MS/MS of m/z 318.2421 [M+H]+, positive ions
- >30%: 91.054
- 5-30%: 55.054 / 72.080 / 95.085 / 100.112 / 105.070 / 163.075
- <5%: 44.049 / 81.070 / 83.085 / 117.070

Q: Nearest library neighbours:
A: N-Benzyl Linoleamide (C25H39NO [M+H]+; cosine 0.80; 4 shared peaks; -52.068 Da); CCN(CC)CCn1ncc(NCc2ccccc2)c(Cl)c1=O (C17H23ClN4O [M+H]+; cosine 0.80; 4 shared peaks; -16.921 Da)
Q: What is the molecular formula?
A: C20H31NO2
Q: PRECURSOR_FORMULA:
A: C20H32NO2+
Q: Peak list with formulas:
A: 163.075 C10H11O2+, 105.070 C8H9+, 100.112 C6H14N+, 91.054 C7H7+, 55.054 C4H7+
Q: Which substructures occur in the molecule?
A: ester, tertiary amine, benzene ring
Q: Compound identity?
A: drofenine
Q: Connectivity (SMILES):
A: CCN(CC)CCOC(=O)C(c1ccccc1)C1CCCCC1
Q: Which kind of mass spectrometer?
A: Orbitrap ID-X
Q: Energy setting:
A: NCE 60%
